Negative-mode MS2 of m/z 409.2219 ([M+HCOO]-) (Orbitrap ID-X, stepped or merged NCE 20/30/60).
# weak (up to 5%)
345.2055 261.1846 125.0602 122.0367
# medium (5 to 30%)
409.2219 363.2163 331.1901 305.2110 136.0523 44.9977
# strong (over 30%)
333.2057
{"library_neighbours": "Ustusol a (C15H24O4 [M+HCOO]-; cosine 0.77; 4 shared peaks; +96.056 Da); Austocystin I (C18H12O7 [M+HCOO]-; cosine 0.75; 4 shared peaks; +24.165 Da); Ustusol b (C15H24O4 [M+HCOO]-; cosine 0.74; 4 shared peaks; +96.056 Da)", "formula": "C21H32O5", "groups": "ketone, alcohol, steroid-type tetracycle", "smiles": "CC12CCC(O)CC1CCC1C2C(=O)CC2(C)C1CCC2(O)C(=O)CO", "name": "Tetrahydrocortisone"}
